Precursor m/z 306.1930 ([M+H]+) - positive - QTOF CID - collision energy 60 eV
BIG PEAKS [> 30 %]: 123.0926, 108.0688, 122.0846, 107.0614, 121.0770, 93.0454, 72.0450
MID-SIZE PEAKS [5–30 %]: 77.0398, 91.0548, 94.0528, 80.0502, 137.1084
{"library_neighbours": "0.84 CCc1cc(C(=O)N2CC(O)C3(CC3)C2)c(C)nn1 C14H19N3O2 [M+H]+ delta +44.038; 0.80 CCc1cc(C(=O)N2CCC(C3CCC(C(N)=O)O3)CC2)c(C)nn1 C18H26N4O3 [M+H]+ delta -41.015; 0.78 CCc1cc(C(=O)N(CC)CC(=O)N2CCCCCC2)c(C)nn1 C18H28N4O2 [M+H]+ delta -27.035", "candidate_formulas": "C15H23N5O2 (+1.8 ppm), C14H28ClN3O2 (-4.2 ppm), C10H23F4N5O (+6.1 ppm); 10 CHNOPSFCl formulas within 10 ppm", "formula": "C15H23N5O2", "precursor_ion": "C15H24N5O2+", "fragments": "123.0926 C7H11N2+; 122.0846 C7H10N2+; 121.0770 C7H9N2+; 108.0688 C6H8N2+; 107.0614 C6H7N2+; 94.0528 C5H6N2+; 93.0454 C5H5N2+; 72.0450 C3H6NO+", "smiles": "CCc1cc(C(=O)N2CCN(C(=O)N(C)C)CC2)c(C)nn1", "name": "4-(6-ethyl-3-methylpyridazine-4-carbonyl)-N,N-dimethylpiperazine-1-carboxamide"}
